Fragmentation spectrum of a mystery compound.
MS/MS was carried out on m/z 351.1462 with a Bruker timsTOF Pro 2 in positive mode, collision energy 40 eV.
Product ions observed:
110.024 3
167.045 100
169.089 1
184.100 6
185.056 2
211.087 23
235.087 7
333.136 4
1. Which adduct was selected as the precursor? [M+H]+
2. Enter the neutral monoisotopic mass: 350.1379
3. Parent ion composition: C19H19N4O3+
4. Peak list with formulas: 333.136 C19H17N4O2+; 211.087 C13H11N2O+; 184.100 C12H12N2+; 167.045 C7H7N2O3+; 110.024 C5H4NO2+
5. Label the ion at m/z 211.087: C13H11N2O+
6. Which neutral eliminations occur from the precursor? H2O (water) to 333.136
7. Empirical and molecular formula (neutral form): C19H18N4O3
8. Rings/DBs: 13
9. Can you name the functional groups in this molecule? amide; benzene ring; pyridine; pyrimidine
10. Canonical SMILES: Cn1cc(C(=O)Nc2ccc(Cc3ccncc3)cc2)c(=O)n(C)c1=O
